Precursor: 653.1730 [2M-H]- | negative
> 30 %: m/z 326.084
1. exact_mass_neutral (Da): 327.0907
2. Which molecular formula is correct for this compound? C18H14FNO4
3. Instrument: Bruker timsTOF Pro 2
4. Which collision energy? 20 eV
5. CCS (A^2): 251.9
